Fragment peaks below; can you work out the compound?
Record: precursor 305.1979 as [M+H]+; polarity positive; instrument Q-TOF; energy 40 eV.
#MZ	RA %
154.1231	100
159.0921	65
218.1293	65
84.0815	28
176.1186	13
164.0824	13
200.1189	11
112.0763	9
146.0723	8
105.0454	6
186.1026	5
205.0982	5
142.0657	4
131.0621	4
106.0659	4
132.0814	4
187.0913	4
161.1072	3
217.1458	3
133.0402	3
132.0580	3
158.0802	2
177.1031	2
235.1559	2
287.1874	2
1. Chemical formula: C16H24N4O2
2. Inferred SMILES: C(=O)(NC)c1cccc(N2CCCC(NC(=O)C(C)C)C2)n1
